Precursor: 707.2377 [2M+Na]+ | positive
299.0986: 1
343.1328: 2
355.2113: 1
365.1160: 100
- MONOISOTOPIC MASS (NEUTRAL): 342.1249
- Molecular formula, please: C15H22N2O5S
- Instrument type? Bruker timsTOF Pro 2
- Which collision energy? 40 eV
- CCS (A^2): 253.0
